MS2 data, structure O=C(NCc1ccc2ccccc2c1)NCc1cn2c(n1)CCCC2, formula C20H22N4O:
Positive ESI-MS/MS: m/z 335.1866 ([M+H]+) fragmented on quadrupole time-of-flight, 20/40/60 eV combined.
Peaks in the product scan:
| m/z | rel. int. | ion |
|---|---|---|
| 135.0922 | 100 | C8H11N2+ |
| 152.1188 | 23 | C8H14N3+ |
| 335.1876 | 6 | C20H23N4O+ |
| 178.0980 | 6 | C9H12N3O+ |
| 141.0701 | 3 | C11H9+ |
| 120.0685 | 2 | C7H8N2+ |
| 107.0606 | 2 | C6H7N2+ |
| 96.0812 | 2 |  |
CCS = 181.7
